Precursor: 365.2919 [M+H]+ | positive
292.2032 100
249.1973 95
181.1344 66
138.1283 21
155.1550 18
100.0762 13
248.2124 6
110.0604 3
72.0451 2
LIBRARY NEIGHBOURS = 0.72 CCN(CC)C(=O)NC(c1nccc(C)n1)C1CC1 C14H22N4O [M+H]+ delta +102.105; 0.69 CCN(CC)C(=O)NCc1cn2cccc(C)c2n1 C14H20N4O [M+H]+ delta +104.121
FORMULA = C20H36N4O2
NAME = 4-{3,9-diazaspiro[5.5]undecane-3-carbonyl}-N,N-diethylpiperidine-1-carboxamide
SMILES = CCN(CC)C(=O)N1CCC(C(=O)N2CCC3(CCNCC3)CC2)CC1
INSTRUMENT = Bruker timsTOF Pro 2
COLLISION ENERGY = 40 eV
CCS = 192.2
